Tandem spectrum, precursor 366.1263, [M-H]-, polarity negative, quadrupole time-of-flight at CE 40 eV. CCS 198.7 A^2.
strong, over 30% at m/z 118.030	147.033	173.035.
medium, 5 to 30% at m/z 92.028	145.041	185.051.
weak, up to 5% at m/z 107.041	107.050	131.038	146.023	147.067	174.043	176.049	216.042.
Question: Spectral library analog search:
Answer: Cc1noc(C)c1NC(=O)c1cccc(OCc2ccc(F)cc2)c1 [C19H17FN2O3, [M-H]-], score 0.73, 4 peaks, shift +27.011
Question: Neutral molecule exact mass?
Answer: 367.1332
Question: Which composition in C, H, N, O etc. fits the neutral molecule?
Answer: C20H18FN3O3
Question: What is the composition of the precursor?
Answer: C20H17FN3O3-
Question: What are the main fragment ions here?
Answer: 174.043 C9H6N2O2-; 173.035 C9H5N2O2-; 145.041 C8H5N2O-; 107.050 C7H7O-
Question: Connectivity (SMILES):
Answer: COc1ccc(-n2cc(O)c(C(=O)NC3(c4cccc(F)c4)CC3)n2)cc1
